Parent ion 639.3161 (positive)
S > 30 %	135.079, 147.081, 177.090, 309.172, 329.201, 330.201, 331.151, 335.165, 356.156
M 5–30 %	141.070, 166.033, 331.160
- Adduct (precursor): [2M+Na]+
- Formula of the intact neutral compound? C18H20N4O
- Canonical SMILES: c1cn2ncc(C(=O)Nc3ccc(CC)c(CC)c3)c2nc1C
- What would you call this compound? N-(3,4-diethylphenyl)-5-methylpyrazolo[1,5-a]pyrimidine-3-carboxamide
- Instrument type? Bruker timsTOF Pro 2
- Collision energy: 20/40/60 eV combined
- CCS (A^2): 292.1
